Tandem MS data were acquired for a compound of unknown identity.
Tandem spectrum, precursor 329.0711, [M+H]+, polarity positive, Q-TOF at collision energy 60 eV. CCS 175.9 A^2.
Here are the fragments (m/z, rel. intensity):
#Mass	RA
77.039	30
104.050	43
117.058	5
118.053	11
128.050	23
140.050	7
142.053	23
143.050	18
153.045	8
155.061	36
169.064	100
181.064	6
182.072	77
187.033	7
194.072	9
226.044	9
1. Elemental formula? C15H12N4O3S
2. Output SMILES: NC(=O)COC(=O)c1csc(-c2cnn(-c3ccccc3)c2)n1
3. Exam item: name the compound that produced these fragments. carbamoylmethyl 2-(1-phenyl-1H-pyrazol-4-yl)-1,3-thiazole-4-carboxylate
